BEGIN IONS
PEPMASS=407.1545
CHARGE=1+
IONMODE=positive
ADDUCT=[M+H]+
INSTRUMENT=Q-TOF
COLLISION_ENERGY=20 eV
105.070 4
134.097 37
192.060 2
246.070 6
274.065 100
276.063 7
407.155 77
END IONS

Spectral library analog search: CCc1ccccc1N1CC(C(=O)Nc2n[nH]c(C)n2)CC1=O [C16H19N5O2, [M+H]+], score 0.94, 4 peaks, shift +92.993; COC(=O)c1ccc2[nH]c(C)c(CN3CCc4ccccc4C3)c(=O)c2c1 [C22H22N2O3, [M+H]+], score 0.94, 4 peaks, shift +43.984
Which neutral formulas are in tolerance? C18H31Cl2F3S (-0.8 ppm), C20H29Cl2FO3 (-1.4 ppm), C22H22N4O2S (+2.2 ppm), C14H32ClN2O5PS (+3.5 ppm), C21H26O6S (+5.5 ppm); 164 CHNOPSFCl formulas within 10 ppm
Based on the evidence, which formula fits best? C22H22N4O2S
Exercise: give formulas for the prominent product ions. 246.070 C12H12N3OS+, 134.097 C9H12N+, 105.070 C8H9+
Predicted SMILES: O=C(Nc1nnc(Cc2ccccc2)s1)C1CC(=O)N(CCc2ccccc2)C1
